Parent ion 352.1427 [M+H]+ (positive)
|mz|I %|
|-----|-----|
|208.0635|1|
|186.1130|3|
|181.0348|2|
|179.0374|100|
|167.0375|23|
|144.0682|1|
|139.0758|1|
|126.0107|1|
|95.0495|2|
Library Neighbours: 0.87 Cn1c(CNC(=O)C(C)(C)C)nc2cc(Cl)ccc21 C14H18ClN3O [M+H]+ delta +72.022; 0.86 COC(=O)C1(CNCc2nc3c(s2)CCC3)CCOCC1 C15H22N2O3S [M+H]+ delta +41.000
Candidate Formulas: C9H24Cl2FN7O2 (+0.5 ppm), C17H22ClN3O3 (+1.3 ppm), C12H23Cl2N7O (+3.7 ppm), C10H16F3N9O2 (-7.1 ppm), C13H26N3O4PS (-7.8 ppm); 65 CHNOPSFCl formulas within 10 ppm
Formula: C17H22ClN3O3
Smiles: Cn1c(CNCC(C(=O)O)C2CCOCC2)nc2ccc(Cl)cc21
Instrument: Bruker timsTOF Pro 2
Collision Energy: 40 eV
Ccs: 185.4
